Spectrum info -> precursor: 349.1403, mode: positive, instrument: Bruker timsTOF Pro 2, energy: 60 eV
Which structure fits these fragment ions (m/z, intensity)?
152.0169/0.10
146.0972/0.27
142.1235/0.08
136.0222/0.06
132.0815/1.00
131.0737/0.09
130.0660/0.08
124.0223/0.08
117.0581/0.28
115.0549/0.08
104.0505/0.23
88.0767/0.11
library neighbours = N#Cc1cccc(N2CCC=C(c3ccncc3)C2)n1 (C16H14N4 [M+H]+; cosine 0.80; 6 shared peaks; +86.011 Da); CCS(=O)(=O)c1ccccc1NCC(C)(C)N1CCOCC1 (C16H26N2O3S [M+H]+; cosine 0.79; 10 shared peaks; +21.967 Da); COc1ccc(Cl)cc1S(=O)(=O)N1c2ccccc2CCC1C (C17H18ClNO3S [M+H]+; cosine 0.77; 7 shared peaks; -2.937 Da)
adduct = [M+H]+
candidate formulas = C10H26ClN4O5P (+0.3 ppm), C15H22F2N2O3S (+3.2 ppm), C12H21ClN6O4 (+5.0 ppm), C17H29ClOS2 (-5.2 ppm), C11H25ClN2O8 (+8.8 ppm); 83 CHNOPSFCl formulas within 10 ppm
formula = C15H22F2N2O3S
precursor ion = C15H23F2N2O3S+
groups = sulfone; tertiary amine; aniline nitrogen; benzene ring; morpholine
smiles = CC(C)(CNc1ccccc1S(=O)(=O)C(F)F)N1CCOCC1
